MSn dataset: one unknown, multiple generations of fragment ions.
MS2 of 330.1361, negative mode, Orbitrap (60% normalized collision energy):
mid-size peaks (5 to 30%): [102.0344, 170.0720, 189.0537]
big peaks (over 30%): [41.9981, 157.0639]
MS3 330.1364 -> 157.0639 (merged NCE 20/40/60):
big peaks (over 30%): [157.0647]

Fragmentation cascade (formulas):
C19H16N5O- -(C10H9N2O)-> C9H7N3-
Adduct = [M-H]-
Formula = C19H17N5O
Smiles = Cn1c(CCNC(=O)c2cccc(C#N)c2)nnc1-c1ccccc1
